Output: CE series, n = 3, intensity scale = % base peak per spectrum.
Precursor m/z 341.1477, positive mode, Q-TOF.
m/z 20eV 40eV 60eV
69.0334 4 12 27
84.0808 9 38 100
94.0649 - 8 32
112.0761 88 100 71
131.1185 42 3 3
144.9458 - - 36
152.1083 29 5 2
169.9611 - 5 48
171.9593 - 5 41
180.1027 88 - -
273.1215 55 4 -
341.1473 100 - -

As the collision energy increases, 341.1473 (C17H20F3N2O2+) gives way to 84.0808 (C5H10N+) as the dominant ion.
Adduct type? [M+H]+. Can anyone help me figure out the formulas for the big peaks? 273.1215 C13H16F3N2O+, 180.1027 C10H14NO2+, 112.0761 C6H10NO+, 94.0649 C6H8N+, 84.0808 C5H10N+, 69.0334 C4H5O+. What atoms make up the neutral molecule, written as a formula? C17H19F3N2O2. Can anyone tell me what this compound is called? 1-cyclopropanecarbonyl-N-[2-(trifluoromethyl)phenyl]piperidine-4-carboxamide. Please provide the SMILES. C1CC1C(=O)N1CCC(C(=O)Nc2ccccc2C(F)(F)F)CC1.
